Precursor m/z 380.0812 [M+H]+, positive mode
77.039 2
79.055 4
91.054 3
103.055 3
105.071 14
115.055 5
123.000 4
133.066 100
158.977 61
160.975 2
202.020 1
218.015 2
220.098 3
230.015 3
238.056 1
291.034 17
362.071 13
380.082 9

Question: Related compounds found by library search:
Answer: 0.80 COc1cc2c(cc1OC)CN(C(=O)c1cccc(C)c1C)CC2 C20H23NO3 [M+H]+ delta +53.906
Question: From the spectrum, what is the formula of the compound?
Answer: C19H19Cl2NO3
Question: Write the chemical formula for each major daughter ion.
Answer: 362.071 C19H18Cl2NO2+; 158.977 C7H5Cl2+; 133.066 C9H9O+; 115.055 C9H7+; 105.071 C8H9+
Question: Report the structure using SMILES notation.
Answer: O=C(C1OCCc2ccccc21)N(CCO)Cc1ccc(Cl)c(Cl)c1
Question: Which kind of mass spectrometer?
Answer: Bruker timsTOF Pro 2
Question: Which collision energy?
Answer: 20/40/60 eV combined
Question: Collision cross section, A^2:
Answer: 184.9
